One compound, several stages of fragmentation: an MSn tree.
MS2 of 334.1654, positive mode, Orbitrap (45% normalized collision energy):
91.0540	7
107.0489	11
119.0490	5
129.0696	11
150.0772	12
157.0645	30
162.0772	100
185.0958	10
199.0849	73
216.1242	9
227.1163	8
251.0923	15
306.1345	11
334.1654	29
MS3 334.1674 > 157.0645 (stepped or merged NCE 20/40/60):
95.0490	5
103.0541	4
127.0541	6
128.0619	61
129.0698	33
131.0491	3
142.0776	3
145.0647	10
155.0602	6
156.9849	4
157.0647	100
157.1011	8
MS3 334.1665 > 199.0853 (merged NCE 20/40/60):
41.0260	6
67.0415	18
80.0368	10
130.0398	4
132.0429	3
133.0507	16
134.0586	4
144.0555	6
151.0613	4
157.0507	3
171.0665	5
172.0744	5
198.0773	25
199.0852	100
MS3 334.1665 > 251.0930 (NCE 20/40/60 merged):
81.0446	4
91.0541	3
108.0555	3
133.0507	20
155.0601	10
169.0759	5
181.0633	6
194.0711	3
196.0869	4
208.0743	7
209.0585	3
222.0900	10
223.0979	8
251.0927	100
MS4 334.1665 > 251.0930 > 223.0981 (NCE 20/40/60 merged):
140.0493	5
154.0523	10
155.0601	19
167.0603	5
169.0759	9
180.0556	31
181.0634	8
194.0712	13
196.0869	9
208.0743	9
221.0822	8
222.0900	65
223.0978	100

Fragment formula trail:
C19H20N5O+ -(C8H11N5)-> C11H9O+
C19H20N5O+ -(C9H11O)-> C10H9N5+
C19H20N5O+ -(C5H9N)-> C14H11N4O+ -(CO)-> C13H11N4+
ADDUCT: [M+H]+
FORMULA: C19H19N5O
SMILES: n1cnc2c(cnn2C)c1N1CCCC2(C=Cc3ccccc3O2)C1
NAME: 1'-{1-methyl-1H-pyrazolo[3,4-d]pyrimidin-4-yl}spiro[chromene-2,3'-piperidine]
